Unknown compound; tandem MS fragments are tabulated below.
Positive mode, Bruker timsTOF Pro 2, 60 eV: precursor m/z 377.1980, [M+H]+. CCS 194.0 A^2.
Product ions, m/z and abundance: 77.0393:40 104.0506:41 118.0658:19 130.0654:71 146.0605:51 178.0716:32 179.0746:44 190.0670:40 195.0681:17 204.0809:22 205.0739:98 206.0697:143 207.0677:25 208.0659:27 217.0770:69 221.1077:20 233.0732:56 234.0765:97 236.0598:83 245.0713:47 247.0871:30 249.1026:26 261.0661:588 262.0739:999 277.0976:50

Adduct [M+H]+ -> M = 377.1980 - 1.0073 = 376.1907 Da
We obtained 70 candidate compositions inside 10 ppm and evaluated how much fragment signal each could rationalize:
C15H24N10S +0.3 ppm, 82%
C22H24N4O2 +2.1 ppm, 95%
C17H25ClN8 +4.4 ppm, 85%
Scoring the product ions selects C22H24N4O2 (mass error +2.1 ppm, RDBE 13).
Assign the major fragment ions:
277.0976 C17H13N2O2+, loss of C5H12N2
262.0739 C16H10N2O2+, loss of C6H15N2
261.0661 C16H9N2O2+, loss of C6H16N2
245.0713 C16H9N2O+, loss of C6H16N2O
236.0598 C14H8N2O2+, loss of C8H17N2
233.0732 C15H9N2O+, loss of C7H16N2O
217.0770 C15H9N2+, loss of C7H16N2O2
Pieces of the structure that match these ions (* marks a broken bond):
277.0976 *C(=O)c1cn(-c2ccccc2)nc1-c1ccccc1OC
262.0739 *Oc1ccccc1-c1nn(-c2ccccc2)cc1C(*)=O
261.0661 *Oc1ccccc1-c1nn(-c2ccccc2)cc1C(*)=O
245.0713 *C(=O)c1cn(-c2ccccc2)nc1-c1ccccc1*
Compound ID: 3-(2-methoxyphenyl)-N-methyl-1-phenyl-N-(pyrrolidin-3-yl)-1H-pyrazole-4-carboxamide; molecular formula C22H24N4O2; SMILES COc1ccccc1-c1nn(-c2ccccc2)cc1C(=O)N(C)C1CCNC1
